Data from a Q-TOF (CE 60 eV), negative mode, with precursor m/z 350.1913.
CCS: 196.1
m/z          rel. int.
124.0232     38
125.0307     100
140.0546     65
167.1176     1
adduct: [M-H]-
candidate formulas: C26H25N (-0.4 ppm), C18H29N3O2S (+1.5 ppm), C16H34NO3PS (-3.2 ppm), C19H30NO3P (+6.4 ppm); 31 CHNOPSFCl formulas within 10 ppm
formula: C18H29N3O2S
groups: amide, thiazole
smiles: CC(=O)NC(CC1CCC1)C(=O)NC(C)c1nc(C(C)(C)C)cs1
